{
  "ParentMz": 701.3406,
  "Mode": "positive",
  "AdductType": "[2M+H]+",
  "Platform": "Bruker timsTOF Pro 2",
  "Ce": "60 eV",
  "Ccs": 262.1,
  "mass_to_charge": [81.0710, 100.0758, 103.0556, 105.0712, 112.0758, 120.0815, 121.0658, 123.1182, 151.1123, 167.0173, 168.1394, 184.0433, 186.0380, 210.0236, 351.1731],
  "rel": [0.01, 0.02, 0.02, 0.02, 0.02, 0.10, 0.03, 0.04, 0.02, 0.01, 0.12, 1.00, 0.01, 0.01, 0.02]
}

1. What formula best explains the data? C18H26N2O3S
2. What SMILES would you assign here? CC(C)=CC1C(C(=O)NC(C)c2ccc(S(N)(=O)=O)cc2)C1(C)C
3. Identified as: 2,2-dimethyl-3-(2-methylprop-1-en-1-yl)-N-[1-(4-sulfamoylphenyl)ethyl]cyclopropane-1-carboxamide
